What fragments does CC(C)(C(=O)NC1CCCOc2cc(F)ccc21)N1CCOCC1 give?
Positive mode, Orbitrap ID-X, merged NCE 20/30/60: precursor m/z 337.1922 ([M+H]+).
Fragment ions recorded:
**dominant (> 30 %)** 109.0447 [C7H6F+]	128.1070 [C7H14NO+]	165.0711 [C10H10FO+]	337.1922 [C18H26FN2O3+]
**intermediate (5–30 %)** 84.0806 [C5H10N+]	125.0396 [C7H6FO+]	137.0761 [C9H10F+]	173.1286 [C8H17N2O2+]
**minor (≤ 5 %)** 117.0698 [C9H9+]
